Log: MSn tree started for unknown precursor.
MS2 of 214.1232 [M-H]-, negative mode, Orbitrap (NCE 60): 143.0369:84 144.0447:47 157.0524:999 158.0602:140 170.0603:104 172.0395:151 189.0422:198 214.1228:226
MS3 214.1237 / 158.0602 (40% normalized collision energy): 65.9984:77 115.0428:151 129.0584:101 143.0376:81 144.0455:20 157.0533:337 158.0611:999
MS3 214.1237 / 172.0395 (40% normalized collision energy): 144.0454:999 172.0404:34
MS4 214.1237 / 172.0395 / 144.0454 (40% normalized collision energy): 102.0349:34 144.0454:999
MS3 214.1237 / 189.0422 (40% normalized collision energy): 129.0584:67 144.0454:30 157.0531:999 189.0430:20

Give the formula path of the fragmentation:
C14H16NO-, minus C4H8 gives C10H8NO-
Formula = C14H17NO
Smiles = C(C)CCCc1cc(=O)c2ccccc2[nH]1
Name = 2-Pentyl-1H-quinolin-4-one
